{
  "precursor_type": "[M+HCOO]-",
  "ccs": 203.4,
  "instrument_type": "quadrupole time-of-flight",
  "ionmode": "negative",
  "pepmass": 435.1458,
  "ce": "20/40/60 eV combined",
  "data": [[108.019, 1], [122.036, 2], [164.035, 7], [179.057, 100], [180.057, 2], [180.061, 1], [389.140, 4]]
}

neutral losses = CH2O2 (formic acid from the adduct) to 389.140
formula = C17H22N6O3S
groups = amide, imidazole, thiazole, pyrimidine
smiles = Cc1nc(CCNC(=O)CCCn2cnc3c2c(=O)n(C)c(=O)n3C)cs1
